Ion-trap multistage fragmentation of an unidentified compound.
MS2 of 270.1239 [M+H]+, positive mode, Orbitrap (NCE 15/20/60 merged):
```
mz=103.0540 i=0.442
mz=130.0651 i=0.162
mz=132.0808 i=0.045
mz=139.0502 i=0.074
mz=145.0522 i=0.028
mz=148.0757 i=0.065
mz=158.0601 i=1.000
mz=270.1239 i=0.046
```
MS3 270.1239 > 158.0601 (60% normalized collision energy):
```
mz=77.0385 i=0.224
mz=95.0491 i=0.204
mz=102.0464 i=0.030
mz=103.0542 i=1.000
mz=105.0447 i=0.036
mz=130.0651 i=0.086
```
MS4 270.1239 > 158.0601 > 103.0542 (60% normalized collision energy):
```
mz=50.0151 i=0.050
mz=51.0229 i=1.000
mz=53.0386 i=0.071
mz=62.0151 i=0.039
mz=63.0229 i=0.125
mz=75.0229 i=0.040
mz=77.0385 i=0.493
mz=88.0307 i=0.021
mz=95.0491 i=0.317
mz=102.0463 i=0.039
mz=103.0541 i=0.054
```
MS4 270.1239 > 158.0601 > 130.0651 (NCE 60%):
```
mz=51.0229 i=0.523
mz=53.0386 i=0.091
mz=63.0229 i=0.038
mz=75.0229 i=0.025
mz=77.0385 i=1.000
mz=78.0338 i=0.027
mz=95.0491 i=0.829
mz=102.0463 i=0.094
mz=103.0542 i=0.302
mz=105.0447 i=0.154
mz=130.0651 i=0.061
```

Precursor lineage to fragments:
C15H16N3O2+ -(C5H8N2O)-> C10H8NO+ -(C2HNO)-> C8H7+
C15H16N3O2+ -(C5H8N2O)-> C10H8NO+ -(CO)-> C9H8N+
- Identify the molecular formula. C15H15N3O2
- Annotation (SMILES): Cc1ccc2[nH]c(C(=O)NCc3cc(C)on3)cc2c1
